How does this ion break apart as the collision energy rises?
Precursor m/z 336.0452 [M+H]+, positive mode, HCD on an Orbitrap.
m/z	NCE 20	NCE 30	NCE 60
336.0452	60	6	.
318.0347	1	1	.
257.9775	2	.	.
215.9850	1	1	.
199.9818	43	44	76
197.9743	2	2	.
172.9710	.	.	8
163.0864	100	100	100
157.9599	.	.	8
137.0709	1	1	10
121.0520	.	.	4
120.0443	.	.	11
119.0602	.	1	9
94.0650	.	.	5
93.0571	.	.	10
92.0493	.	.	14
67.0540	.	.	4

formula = C13H14BrN5O
smiles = O=c1cc(C2CC2)ncn1CCNc1ncc(Br)cn1
